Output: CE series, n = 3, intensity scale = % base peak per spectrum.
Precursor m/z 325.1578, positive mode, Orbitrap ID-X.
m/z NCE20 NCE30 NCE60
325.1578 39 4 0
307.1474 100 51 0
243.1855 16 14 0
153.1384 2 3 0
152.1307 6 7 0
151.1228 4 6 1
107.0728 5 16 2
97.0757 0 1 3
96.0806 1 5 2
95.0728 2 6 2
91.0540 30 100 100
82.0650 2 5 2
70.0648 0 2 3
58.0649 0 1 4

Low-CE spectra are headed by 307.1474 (C16H23N2O2S+); high-CE spectra are headed by 91.0540 (C7H7+).
Which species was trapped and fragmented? [M+H]+
Give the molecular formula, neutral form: C16H24N2O3S
Compound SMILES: O=S(=O)(Cc1ccccc1)N1CCN(CC(O)C2CC2)CC1
